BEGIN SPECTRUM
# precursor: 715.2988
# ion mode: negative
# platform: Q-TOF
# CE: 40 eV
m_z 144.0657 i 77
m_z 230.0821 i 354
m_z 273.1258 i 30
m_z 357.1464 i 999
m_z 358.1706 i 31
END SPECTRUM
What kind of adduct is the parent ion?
[2M-H]-
What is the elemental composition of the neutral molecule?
C19H22N2O5
Major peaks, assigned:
357.1464 C19H21N2O5-, 144.0657 C6H10NO3-
Which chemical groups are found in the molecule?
carboxylic acid, amide, benzene ring, morpholine
Inferred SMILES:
c1(-c2cnc(CCCC(=O)N3CCOC(CC(=O)O)C3)o2)ccccc1
What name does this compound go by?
2-{4-[4-(5-phenyl-1,3-oxazol-2-yl)butanoyl]morpholin-2-yl}acetic acid
